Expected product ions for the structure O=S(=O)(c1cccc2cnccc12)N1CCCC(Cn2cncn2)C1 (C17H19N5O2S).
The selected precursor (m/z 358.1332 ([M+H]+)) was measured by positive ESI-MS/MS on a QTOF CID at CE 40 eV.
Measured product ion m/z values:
|idx|ProductMz|I(rel)|assignment|
|-----|-----|-----|-----|
|1|128.0499|1.000|C9H6N+|
|2|192.0117|0.412|C9H6NO2S+|
|3|146.0603|0.338||
|4|96.0813|0.222|C6H10N+|
|5|130.0652|0.182|C9H8N+|
|6|156.0560|0.154||
|7|144.0449|0.152||
|8|235.0539|0.145|C11H11N2O2S+|
|9|165.1139|0.095|C8H13N4+|
|10|194.0280|0.083|C9H8NO2S+|
|11|82.0657|0.071|C5H8N+|
|12|97.0886|0.052|C6H11N+|
|13|289.1000|0.050|C15H17N2O2S+|
|14|358.1333|0.032|C17H20N5O2S+|
